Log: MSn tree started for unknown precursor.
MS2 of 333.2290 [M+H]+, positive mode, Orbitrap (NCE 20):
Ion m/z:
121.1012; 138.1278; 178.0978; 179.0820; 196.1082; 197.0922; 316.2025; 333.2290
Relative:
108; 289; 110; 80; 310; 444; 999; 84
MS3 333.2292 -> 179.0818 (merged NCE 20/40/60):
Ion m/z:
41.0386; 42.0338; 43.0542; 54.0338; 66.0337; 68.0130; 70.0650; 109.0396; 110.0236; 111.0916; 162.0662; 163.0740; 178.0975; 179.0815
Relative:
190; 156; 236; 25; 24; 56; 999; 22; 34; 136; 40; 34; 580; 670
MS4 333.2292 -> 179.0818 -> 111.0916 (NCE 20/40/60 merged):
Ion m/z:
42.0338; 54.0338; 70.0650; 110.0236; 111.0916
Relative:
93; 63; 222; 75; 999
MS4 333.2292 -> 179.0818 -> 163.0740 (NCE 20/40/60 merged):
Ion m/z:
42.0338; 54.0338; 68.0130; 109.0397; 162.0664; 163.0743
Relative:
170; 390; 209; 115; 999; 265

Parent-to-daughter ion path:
C18H29N4O2+ -(C9H18N2)-> C9H11N2O2+ -(C3O2)-> C6H11N2+
State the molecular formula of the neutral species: C18H28N4O2. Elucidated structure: Cc1nc(C(C)C)[nH]c(=O)c1C(=O)NC1C2CCCC1CC(N)C2.
